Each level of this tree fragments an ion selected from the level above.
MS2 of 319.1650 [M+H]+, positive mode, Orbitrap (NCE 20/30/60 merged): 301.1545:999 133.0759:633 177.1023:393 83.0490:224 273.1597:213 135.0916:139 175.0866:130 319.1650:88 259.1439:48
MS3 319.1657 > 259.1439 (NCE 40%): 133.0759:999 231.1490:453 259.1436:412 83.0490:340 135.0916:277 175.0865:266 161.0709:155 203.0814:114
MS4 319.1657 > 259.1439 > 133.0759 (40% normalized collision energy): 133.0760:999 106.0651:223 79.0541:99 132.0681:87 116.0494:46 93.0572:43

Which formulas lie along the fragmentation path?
C17H23N2O4+ -(C2H4O2)-> C15H19N2O2+ -(C7H10O2)-> C8H9N2+
- So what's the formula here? C17H22N2O4
- Best-matching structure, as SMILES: C(=O)(O)CC(C)(C)CC(=O)Nc1ccc2c(c1)CCN2C(C)=O
